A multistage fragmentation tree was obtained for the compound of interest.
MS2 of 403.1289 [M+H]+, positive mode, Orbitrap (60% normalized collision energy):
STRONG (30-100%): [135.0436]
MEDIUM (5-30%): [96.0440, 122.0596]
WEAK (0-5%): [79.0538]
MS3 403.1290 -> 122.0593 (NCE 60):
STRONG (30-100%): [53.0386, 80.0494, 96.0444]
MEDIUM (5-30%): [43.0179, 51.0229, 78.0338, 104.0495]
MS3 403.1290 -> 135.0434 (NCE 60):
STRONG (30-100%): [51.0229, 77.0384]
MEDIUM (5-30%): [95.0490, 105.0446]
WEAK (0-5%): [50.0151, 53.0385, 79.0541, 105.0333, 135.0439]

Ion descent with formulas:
C23H19N2O5+ -(C16H11NO4)-> C7H8NO+
C23H19N2O5+ -(C15H12N2O3)-> C8H7O2+
- Molecular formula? C23H18N2O5
- Compound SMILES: C(c1ccc2c(c1)OCO2)N1C(=O)C(O)(CC(=O)c2ccccn2)c2ccccc21
